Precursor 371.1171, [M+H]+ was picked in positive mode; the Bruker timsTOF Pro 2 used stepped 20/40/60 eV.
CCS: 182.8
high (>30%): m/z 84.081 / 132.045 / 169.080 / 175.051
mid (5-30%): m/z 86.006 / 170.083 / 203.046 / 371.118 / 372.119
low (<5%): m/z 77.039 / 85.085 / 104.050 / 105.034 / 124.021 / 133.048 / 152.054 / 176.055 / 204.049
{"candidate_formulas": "C18H18N4O3S (-0.4 ppm), C10H20ClFN8O2S (-1.1 ppm), C13H19ClN8OS (+1.9 ppm), C11H21ClFN6O3P (+3.5 ppm), C14H24Cl2N2O5 (+9.7 ppm); 125 CHNOPSFCl formulas within 10 ppm", "formula": "C18H18N4O3S", "precursor_ion": "C18H19N4O3S+", "fragments": "175.051 C9H7N2O2+, 169.080 C8H13N2S+, 84.081 C5H10N+", "groups": "amide, benzene ring, piperidine, thiazole, pyrimidine", "smiles": "O=C(Cn1c(=O)[nH]c(=O)c2ccccc21)N1CCCCC1c1nccs1"}
